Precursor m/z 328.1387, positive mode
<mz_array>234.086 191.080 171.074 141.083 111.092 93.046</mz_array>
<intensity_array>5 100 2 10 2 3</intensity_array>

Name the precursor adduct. [M+H]+
Which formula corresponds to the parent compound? C14H16F3N5O
SMILES: Cc1cnc(C(=O)NC(c2c(C)nn(C)c2C)C(F)(F)F)cn1
Identify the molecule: 5-methyl-N-[2,2,2-trifluoro-1-(1,3,5-trimethyl-1H-pyrazol-4-yl)ethyl]pyrazine-2-carboxamide
Instrument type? Bruker timsTOF Pro 2
Which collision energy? 40 eV
Collision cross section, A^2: 174.9
